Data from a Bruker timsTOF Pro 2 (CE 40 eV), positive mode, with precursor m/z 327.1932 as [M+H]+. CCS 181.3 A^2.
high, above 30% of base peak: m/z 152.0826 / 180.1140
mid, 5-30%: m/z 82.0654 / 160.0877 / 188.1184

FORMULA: C17H22N6O
GROUPS: aniline nitrogen, nitrile, pyridine
SMILES: Cc1cc(C)c(C#N)c(NCCCn2nc3n(c2=O)CCCC3)n1
